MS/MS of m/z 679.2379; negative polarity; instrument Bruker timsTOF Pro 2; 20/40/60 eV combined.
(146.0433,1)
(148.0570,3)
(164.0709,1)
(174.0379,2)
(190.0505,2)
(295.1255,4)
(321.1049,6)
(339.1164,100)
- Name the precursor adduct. [2M-H]-
- Provide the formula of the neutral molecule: C19H17FN2O3
- Which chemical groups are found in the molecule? carboxylic acid, amide, benzene ring, indole, aryl fluoride
- Suggested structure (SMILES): O=C(O)CCc1ccc(NC(=O)Cc2c[nH]c3ccc(F)cc23)cc1
